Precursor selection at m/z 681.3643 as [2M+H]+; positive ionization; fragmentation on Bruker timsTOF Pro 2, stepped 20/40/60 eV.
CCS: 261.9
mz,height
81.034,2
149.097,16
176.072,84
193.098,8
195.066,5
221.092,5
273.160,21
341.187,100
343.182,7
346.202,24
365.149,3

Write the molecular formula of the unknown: C20H24N2O3
Formula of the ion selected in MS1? C40H49N4O6+
Interpreted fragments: 341.187 C20H25N2O3+, 273.160 C16H21N2O2+, 193.098 C10H13N2O2+, 176.072 C10H10NO2+, 149.097 C10H13O+
Tentative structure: CC(=O)NCc1ccc(C(=O)N2CCC(C)CC2c2ccco2)cc1
